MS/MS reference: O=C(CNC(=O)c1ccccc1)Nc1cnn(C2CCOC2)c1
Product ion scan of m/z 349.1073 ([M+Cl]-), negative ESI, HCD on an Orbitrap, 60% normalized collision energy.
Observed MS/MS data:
strong (>30%): 160.039 161.023 116.050 [C8H6N-]
